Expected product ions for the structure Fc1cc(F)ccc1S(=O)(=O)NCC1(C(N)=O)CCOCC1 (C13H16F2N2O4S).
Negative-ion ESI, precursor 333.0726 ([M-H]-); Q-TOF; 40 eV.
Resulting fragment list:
+++, over 30%: [128.0714 [C6H10NO2-] 191.9937 [C6H4F2NO2S-] 174.0028 [C6H5FNO2S-] 158.9922 [C6H4FO2S-] 270.0615 171.9870 [C6H3FNO2S-] 126.0555 [C6H8NO2-]]
++, 5 to 30%: [201.0135 98.0615 [C5H8NO-] 113.0203 [C6H3F2-] 110.0608 [C6H8NO-] 333.0730 [C13H15F2N2O4S-] 110.0409 108.0457 [C6H6NO-] 95.0302 [C6H4F-] 176.9823 [C6H3F2O2S-] 221.0206]
+, up to 5%: [77.9664 [NO2S-] 93.0156 176.0871]
CCS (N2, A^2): 169.8
